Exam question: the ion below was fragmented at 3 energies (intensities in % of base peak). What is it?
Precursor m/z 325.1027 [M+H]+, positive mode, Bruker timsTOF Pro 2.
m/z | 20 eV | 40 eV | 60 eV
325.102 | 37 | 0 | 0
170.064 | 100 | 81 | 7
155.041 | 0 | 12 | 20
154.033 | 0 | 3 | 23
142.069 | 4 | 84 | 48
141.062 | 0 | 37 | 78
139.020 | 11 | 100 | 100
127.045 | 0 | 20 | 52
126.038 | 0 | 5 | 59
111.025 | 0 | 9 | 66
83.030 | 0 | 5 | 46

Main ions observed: 139.020 C7H4FO2+; 127.045 C6H9NS+; 111.025 C6H4FO+; 83.030 C5H4F+. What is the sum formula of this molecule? C15H17FN2O3S. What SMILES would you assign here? CC(C)c1nc(C(CO)NC(=O)c2ccc(O)c(F)c2)cs1.
